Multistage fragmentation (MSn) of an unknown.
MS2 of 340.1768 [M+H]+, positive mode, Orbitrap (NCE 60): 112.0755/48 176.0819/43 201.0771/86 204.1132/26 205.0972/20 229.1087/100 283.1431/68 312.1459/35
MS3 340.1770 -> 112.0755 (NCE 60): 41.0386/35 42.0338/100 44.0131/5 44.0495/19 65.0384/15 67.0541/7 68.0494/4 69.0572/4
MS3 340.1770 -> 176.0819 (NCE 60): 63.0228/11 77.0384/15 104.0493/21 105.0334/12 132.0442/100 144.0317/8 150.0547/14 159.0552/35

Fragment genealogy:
C18H22N5O2+ -(C9H12N2O)-> C9H10N3O+
Anyone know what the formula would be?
C18H21N5O2
Output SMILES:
CCc1c(C)[nH]c(Nc2nc(C)c3cc(OCC)ccc3n2)nc1=O
Proposed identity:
2-[(6-ethoxy-4-methylquinazolin-2-yl)amino]-5-ethyl-6-methylpyrimidin-4(1H)-one
